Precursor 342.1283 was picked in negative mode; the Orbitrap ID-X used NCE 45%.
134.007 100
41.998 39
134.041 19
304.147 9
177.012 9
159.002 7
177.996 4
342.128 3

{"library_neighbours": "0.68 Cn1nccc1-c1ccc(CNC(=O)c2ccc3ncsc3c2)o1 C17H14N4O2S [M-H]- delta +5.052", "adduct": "[M-H]-", "formula": "C18H21N3O2S", "precursor_ion": "C18H20N3O2S-", "fragments": "177.012 C8H5N2OS-; 159.002 C8H3N2S-; 134.007 C7H4NS-; 41.998 CNO-", "smiles": "O=C(NC1CC(=O)N(C2CCCCC2)C1)c1cnc2ccsc2c1"}
